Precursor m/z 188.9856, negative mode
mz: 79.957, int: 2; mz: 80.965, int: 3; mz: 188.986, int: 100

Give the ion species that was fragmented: [M-H]-
MONOISOTOPIC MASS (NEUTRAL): 189.9936
From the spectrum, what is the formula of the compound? C6H6O5S
Write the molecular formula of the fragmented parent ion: C6H5O5S-
Class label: Benzenoids > Benzene and substituted derivatives > Benzenesulfonic acids and derivatives
Molecular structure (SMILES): O=S(=O)(O)c1cc(O)ccc1O
Q: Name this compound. 2,5-Dihydroxybenzenesulfonic Acid
Instrument: Orbitrap ID-X
Which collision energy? NCE 20
